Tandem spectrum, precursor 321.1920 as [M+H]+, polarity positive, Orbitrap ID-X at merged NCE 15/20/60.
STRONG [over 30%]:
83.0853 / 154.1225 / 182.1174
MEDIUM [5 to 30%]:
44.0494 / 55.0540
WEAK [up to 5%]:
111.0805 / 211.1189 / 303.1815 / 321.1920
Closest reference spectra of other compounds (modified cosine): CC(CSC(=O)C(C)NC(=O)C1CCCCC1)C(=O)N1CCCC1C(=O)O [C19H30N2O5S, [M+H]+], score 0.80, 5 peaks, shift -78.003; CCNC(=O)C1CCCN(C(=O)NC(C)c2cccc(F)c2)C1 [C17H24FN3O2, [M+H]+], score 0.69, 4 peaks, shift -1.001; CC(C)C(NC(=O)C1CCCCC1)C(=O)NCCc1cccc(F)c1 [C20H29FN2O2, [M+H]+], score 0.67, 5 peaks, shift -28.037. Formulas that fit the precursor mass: C16H24N4O3 (-0.4 ppm), C16H32O2S2 (+1.1 ppm), C15H28O7 (+3.8 ppm); 10 CHNOPSFCl formulas within 5 ppm. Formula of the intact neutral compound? C16H24N4O3. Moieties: amide. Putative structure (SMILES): O=C(NC(C)C(=O)NCc1nc(C2CC2)no1)C1CCCCC1.
